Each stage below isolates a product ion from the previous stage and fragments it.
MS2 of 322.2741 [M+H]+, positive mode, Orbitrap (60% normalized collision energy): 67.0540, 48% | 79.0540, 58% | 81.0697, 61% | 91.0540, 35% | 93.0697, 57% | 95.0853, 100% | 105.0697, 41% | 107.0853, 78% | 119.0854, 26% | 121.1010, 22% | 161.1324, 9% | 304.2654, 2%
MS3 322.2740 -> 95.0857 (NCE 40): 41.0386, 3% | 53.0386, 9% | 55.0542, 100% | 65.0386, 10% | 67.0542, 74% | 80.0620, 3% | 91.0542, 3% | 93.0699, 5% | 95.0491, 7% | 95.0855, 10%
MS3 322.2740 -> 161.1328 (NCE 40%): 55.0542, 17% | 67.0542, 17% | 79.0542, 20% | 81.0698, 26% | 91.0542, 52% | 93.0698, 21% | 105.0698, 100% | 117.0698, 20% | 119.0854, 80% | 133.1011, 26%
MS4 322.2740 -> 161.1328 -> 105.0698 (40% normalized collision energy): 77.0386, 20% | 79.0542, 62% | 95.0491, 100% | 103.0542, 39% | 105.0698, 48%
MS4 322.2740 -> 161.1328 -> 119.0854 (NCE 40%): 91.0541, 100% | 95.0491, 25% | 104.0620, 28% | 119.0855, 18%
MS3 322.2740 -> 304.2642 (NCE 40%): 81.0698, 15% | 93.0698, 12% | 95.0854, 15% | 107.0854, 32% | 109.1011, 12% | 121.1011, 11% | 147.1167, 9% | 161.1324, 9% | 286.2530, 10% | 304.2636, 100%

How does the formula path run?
C20H36NO2+ -(C13H25NO2)-> C7H11+
C20H36NO2+ -(C8H19NO2)-> C12H17+ -(C4H8)-> C8H9+
C20H36NO2+ -(C8H19NO2)-> C12H17+ -(C3H6)-> C9H11+
C20H36NO2+ -(H2O)-> C20H34NO+
Write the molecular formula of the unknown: C20H35NO2
Name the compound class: Organooxygen compounds
Can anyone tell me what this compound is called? rosiptor
Deduced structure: C=C1CCC2C(CN)C(C3(C)CCC(O)CC3CO)CCC12C
